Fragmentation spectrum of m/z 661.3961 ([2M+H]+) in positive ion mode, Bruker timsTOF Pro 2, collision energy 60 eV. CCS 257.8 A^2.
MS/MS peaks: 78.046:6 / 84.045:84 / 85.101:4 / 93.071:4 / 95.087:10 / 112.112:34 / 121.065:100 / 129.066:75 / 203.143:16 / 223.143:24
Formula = C19H26N2O3
Rdbe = 8
Smiles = COc1ccc(C2(CNC(=O)C3CCC(=O)N3)CCCCC2)cc1
